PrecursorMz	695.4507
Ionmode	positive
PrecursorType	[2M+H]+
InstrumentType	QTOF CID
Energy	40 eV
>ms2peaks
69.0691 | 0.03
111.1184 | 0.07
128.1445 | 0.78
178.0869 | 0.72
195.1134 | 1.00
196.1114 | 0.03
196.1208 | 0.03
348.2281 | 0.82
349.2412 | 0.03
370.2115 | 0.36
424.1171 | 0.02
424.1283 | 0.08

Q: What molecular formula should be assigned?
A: C19H29N3O3
Q: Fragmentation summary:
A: 348.2281 C19H30N3O3+, 195.1134 C10H15N2O2+, 178.0869 C10H12NO2+, 128.1445 C8H18N+, 111.1184 C8H15+
Q: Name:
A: 2-methoxy-N-{3-[({[(4-methylcyclohexyl)methyl]carbamoyl}amino)methyl]phenyl}acetamide
Q: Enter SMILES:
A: COCC(=O)Nc1cccc(CNC(=O)NCC2CCC(C)CC2)c1
